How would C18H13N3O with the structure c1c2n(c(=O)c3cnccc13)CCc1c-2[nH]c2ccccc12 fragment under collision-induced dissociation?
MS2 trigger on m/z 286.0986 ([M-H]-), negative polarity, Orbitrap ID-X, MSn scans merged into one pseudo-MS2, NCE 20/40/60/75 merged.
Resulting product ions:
+ below 5%: 117.0458, 217.0770 | ++ 5-30%: 142.0661, 271.0749, 116.0506, 242.0721, 284.0825, 243.0924, 270.0672, 141.0458 | +++ above 30% of base peak: 286.0986, 260.0828
